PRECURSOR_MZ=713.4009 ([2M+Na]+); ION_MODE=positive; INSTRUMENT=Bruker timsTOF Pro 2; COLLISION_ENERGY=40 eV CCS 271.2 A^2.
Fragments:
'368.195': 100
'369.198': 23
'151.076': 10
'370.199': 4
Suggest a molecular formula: C19H27N3O3. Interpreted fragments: 368.195 C19H27N3NaO3+, 151.076 C9H11O2+. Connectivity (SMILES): CCc1ccc(C(=O)NC(C)CNC(=O)C2CCCC(=O)N2C)cc1.
